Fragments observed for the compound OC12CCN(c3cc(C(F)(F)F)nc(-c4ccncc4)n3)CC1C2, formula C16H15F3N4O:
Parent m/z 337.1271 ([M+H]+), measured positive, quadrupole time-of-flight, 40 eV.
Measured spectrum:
strong (>30%): 253.071 [C11H8F3N4+]
medium (5-30%): 337.128 [C16H16F3N4O+] 240.063 241.070 [C10H8F3N4+] 267.086 [C12H10F3N4+]
weak (<5%): 213.052 225.052
Collision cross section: 183.3
